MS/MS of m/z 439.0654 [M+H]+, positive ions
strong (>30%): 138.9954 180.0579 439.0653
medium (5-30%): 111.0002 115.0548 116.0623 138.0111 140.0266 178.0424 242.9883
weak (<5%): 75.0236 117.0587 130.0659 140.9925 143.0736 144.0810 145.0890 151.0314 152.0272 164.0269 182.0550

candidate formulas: C16H18ClF6O3P (-1.2 ppm), C20H20Cl2N2O3S (+2.2 ppm), C17H15ClF4N2O5 (-5.6 ppm), C15H18Cl2F2N6OS (-6.1 ppm), C11H13F3N10O2S2 (-8.0 ppm); 366 CHNOPSFCl formulas within 10 ppm
formula: C20H20Cl2N2O3S
smiles: O=C(NC1CCN(c2ccc(Cl)cc2)C1)C1(S(=O)(=O)c2ccc(Cl)cc2)CC1
instrument: Bruker timsTOF Pro 2
collision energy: 20/40/60 eV combined
ccs: 204.1
